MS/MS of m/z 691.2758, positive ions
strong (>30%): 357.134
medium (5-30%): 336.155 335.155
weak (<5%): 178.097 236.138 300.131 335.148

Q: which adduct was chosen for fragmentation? [2M+Na]+
Formula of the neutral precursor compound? C18H23ClN2O2
Instrument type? Bruker timsTOF Pro 2
Which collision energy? 40 eV
